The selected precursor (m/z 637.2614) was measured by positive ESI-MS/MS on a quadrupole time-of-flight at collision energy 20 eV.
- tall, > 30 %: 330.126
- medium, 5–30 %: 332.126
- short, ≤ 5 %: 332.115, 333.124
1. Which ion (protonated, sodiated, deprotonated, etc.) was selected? [2M+Na]+
2. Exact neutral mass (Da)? 307.1354
3. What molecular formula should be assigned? C15H21N3O2S
